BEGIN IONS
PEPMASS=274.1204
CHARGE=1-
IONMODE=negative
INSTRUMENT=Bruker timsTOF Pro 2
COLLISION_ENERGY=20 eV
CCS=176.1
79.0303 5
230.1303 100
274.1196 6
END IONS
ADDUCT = [M-H]-
FORMULA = C14H17N3O3
FRAGMENTS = 230.1303 C13H16N3O-; 79.0303 C4H3N2-
SMILES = C=CCC1(NC(=O)c2cnc(C(=O)O)cn2)CCCC1
